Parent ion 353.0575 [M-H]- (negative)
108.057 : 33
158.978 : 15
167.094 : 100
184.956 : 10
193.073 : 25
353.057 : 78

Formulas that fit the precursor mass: C15H16Cl2N4O2 (-0.7 ppm), C12H17Cl2FN4O3 (-3.9 ppm), C13H12ClF5N4 (-6.5 ppm); 141 CHNOPSFCl formulas within 10 ppm
Identify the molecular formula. C15H16Cl2N4O2
Report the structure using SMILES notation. C1CC(c2ncn[nH]2)OC1CNC(=O)Cc1cc(Cl)ccc1Cl
Which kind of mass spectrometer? Bruker timsTOF Pro 2
Energy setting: stepped 20/40/60 eV
Collision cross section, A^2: 185.1
